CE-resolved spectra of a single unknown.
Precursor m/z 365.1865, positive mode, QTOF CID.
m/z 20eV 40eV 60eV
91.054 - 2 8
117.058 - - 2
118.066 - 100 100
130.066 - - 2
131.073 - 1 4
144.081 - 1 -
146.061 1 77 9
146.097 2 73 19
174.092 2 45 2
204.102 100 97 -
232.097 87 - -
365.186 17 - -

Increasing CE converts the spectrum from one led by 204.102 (C12H14NO2+) to one led by 118.066 (C8H8N+).
ADDUCT	[M+H]+
FORMULA	C22H24N2O3
SMILES	O=C(COCC(=O)N1CCCc2ccccc21)N1CCCc2ccccc21
